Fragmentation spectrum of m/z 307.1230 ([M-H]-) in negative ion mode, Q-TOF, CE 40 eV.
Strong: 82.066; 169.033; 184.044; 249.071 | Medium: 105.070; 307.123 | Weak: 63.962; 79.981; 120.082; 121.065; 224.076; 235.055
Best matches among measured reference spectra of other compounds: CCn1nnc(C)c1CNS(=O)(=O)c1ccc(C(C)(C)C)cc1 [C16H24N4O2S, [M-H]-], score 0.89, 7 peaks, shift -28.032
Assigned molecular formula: C14H20N4O2S
DBE: 7
Candidate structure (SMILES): CCc1ccccc1S(=O)(=O)NCc1c(C)nnn1CC
